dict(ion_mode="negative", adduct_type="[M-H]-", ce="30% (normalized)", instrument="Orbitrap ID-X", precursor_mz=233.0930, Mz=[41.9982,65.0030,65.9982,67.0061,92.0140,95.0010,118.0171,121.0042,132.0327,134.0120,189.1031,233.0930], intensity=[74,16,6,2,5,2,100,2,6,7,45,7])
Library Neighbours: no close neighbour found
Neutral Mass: 234.1004
Formula: C12H14N2O3
Fragments: 189.1031 C11H13N2O-, 134.0120 C6H2N2O2-, 118.0171 C6H2N2O-
Smiles: CC(C)(C)Cc1noc2ncc(C(=O)O)cc12
